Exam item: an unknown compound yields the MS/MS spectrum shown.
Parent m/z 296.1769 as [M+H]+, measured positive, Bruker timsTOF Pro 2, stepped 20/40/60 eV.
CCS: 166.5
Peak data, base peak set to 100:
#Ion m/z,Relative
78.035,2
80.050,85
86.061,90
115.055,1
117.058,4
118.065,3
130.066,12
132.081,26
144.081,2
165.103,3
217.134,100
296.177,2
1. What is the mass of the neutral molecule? 295.1685
2. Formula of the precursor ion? C18H22N3O+
3. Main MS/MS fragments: 217.134 C13H17N2O+, 132.081 C9H10N+, 130.066 C9H8N+, 86.061 C4H8NO+, 80.050 C5H6N+
4. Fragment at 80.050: C5H6N+
5. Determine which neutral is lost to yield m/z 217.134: C5H5N
6. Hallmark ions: 130.066 = indolylmethyl (quinolinium)
7. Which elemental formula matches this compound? C18H21N3O
8. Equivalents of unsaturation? 10
9. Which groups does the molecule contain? tertiary amine, benzene ring, indole, morpholine
10. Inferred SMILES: c1ccc2c(CC3COCCN3Cc3cc[nH]c3)c[nH]c2c1
